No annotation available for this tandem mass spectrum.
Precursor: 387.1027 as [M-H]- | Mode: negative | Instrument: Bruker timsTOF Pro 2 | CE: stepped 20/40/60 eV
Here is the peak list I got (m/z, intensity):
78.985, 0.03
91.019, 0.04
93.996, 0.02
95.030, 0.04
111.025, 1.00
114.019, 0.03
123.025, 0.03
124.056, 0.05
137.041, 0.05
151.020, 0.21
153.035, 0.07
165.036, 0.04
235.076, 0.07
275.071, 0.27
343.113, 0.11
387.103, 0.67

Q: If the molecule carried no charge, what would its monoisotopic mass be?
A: 388.1104
Q: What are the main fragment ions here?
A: 275.071 C10H15N2O5S-; 151.020 C8H4FO2-; 111.025 C6H4FO-
Q: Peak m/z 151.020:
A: C8H4FO2-
Q: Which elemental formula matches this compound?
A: C16H21FN2O6S
Q: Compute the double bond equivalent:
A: 7
Q: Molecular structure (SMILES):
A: CS(=O)(=O)N1CCC(N(CC(=O)O)C(=O)COc2ccc(F)cc2)CC1
